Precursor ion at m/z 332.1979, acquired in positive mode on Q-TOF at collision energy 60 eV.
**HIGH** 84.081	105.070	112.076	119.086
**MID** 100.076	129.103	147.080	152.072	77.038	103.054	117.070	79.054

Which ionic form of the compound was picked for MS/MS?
[M+H]+
Elemental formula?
C18H25N3O3
Label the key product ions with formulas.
119.086 C9H11+, 112.076 C6H10NO+, 105.070 C8H9+, 100.076 C5H10NO+, 84.081 C5H10N+
Total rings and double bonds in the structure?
8
Proposed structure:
Cc1ccc(CCC(=O)NCC(=O)N2CCCC(C(N)=O)C2)cc1
